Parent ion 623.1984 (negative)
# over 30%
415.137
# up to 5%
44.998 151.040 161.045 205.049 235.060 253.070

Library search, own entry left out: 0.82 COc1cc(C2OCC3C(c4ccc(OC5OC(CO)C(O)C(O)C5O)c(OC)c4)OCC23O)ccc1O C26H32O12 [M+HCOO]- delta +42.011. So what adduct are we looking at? [M+HCOO]-. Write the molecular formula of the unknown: C28H34O13. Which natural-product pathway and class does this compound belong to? Shikimates and Phenylpropanoids; Lignans; Furofuranoid lignans. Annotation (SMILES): COc1cc(C2OCC3(OC(C)=O)C(c4ccc(OC5OC(CO)C(O)C(O)C5O)c(OC)c4)OCC23)ccc1O. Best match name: 8-Hydroxypinoresinol-acetat. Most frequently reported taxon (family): Oleaceae. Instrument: Orbitrap ID-X. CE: 20% (normalized).
